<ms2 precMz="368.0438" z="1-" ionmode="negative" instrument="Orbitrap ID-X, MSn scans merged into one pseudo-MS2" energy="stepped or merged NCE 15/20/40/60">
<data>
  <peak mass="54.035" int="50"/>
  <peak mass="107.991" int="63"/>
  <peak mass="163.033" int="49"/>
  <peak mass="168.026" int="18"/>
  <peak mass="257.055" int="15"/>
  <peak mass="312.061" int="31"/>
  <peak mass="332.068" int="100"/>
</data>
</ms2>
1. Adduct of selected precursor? [M+Cl]-
2. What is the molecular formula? C16H13F2N3OS
3. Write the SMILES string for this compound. Cn1nc(-c2cccs2)cc1C(=O)NCc1ccc(F)cc1F
